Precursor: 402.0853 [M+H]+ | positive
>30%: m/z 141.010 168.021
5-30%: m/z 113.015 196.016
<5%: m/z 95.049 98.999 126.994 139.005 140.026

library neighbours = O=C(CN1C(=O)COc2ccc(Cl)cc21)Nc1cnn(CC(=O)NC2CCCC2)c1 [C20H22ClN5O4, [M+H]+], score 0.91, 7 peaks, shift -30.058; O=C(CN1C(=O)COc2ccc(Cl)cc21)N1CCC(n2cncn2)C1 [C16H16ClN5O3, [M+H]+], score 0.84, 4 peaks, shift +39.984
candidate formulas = C10H18ClFN7O5P (+0.2 ppm), C18H22ClFNO2PS (-0.3 ppm), C19H16ClN3O5 (+0.4 ppm), C17H18ClF2N3O2S (+1.0 ppm), C16H20Cl2F3NO3 (+2.0 ppm); 100 CHNOPSFCl formulas within 5 ppm
formula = C19H16ClN3O5
fragments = 168.021 C8H7ClNO+, 141.010 C7H6ClO+, 113.015 C6H6Cl+
groups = lactam, methoxy, benzene ring, aryl chloride
smiles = COc1ccc(-c2noc(CN3C(=O)COc4ccc(Cl)cc43)n2)c(OC)c1
instrument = Orbitrap ID-X
collision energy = 60% (normalized)
